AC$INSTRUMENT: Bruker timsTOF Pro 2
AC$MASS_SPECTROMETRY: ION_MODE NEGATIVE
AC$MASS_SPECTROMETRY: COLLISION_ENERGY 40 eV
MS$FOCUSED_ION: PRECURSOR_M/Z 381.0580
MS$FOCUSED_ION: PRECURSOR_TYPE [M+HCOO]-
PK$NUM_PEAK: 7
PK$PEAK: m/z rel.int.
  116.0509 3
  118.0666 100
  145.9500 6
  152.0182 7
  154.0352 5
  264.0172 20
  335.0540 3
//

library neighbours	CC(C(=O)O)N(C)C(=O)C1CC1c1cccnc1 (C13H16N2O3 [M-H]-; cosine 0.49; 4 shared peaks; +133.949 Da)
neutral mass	336.0602
formula	C15H16N2O3S2
groups	amide, aniline nitrogen, sulfonamide, benzene ring, thiophene
smiles	CC(=O)NCc1ccc(S(=O)(=O)N2CCc3ccccc32)s1
